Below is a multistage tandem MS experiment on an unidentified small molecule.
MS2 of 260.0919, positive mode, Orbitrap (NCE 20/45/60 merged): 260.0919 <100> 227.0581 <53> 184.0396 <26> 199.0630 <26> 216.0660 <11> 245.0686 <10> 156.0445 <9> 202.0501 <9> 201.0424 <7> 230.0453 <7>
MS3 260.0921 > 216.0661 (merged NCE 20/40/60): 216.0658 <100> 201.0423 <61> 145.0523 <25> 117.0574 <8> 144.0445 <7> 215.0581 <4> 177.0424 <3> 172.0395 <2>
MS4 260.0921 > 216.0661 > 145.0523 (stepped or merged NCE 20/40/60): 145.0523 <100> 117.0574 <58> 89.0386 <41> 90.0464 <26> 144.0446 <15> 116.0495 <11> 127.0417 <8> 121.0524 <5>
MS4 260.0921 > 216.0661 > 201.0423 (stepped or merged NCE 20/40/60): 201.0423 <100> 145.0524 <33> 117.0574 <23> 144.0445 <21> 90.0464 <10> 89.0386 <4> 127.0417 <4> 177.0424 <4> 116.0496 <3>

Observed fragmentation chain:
C14H14NO4+ -(C2H4O)-> C12H10NO3+ -(CH3)-> C11H7NO3+
ADDUCT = [M+H]+
FORMULA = C14H13NO4
SMILES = COc1ccc2c(OC)c3ccoc3nc2c1OC
NAME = Skimmianine
MAIN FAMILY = Rutaceae
